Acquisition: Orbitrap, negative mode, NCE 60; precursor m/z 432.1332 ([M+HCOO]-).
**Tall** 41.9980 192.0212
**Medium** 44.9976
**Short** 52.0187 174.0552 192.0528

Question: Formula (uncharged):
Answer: C20H22ClN3O3
Question: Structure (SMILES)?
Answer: O=C(NC1CC(=O)N(c2ccc(Cl)cc2)C1)N(CCO)Cc1ccccc1
